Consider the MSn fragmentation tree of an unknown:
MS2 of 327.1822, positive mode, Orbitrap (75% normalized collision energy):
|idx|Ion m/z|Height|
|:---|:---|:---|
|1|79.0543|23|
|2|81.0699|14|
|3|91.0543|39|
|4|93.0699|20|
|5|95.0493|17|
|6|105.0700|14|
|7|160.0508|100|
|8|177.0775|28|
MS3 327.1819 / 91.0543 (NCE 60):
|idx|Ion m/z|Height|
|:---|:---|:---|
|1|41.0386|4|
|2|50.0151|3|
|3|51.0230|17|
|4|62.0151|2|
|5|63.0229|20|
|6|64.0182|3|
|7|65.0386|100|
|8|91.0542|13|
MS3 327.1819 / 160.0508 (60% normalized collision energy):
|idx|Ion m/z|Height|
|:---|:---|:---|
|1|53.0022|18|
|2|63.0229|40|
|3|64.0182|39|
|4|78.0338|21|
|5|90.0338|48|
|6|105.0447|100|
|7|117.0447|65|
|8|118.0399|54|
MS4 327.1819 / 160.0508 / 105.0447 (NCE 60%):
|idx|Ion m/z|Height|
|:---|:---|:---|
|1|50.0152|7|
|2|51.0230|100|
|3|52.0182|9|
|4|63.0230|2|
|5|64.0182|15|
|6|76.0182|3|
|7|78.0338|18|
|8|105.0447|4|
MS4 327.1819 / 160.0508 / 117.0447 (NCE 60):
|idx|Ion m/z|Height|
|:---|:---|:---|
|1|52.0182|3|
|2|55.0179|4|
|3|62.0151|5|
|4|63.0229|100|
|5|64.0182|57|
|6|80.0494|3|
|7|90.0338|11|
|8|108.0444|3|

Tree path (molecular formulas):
C18H23N4O2+, minus C11H16N4O2 gives C7H7+
C18H23N4O2+, minus C10H17NO gives C8H6N3O+, minus C2HNO gives C6H5N2+
C18H23N4O2+, minus C10H17NO gives C8H6N3O+, minus CHNO gives C7H5N2+
Identify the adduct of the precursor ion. [M+H]+
What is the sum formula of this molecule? C18H22N4O2
Predicted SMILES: c1cc2c(NC3C4CC5CC3CC(O)(C5)C4)c(C(N)=O)cnc2[nH]1
Proper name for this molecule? Peficitinib
